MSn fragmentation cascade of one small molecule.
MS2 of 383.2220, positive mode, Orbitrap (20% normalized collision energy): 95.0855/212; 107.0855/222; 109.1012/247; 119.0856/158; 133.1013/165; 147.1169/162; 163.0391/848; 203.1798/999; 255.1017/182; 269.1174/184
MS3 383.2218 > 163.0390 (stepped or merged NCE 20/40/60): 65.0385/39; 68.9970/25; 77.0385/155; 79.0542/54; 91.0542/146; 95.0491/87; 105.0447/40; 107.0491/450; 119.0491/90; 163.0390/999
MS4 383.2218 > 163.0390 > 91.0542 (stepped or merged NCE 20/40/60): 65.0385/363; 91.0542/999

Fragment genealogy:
C24H31O4+ -(C15H24O)-> C9H7O3+ -(C2O3)-> C7H7+
ADDUCT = [M+H]+
FORMULA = C24H30O4
NP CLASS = Shikimates and Phenylpropanoids > Coumarins
SMILES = CC1=CCC2C(C)(C)C(O)CCC2(C)C1COc1ccc2ccc(=O)oc2c1
NAME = (3'alpha,5'alpha,9'xi,10'beta)-O-(3-Hydroxy-7-drimen-11-yl)umbelliferone
MAIN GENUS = Ferula
